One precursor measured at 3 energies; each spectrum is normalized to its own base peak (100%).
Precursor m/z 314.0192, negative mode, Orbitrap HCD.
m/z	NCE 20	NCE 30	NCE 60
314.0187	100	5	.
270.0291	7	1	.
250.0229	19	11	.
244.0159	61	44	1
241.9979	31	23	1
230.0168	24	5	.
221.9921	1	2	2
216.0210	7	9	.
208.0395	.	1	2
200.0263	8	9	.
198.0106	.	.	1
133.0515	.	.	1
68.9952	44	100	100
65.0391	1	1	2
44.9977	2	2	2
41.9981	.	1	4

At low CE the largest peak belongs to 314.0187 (C14H8ClF3NO2-); by high CE, 68.9952 (CF3-) is largest.
Question: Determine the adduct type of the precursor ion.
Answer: [M-H]-
Question: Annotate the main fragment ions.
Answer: 250.0229 C13H7ClF2N-; 244.0159 C13H7ClNO2-; 241.9979 C11H4ClF3N-; 230.0168 C13H6ClFN-; 68.9952 CF3-
Question: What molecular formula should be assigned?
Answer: C14H9ClF3NO2
Question: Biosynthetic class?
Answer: Alkaloids / Tryptophan alkaloids
Question: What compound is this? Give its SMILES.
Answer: O=C1Nc2ccc(Cl)cc2C(C#CC2CC2)(C(F)(F)F)O1
Question: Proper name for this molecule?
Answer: efavirenz
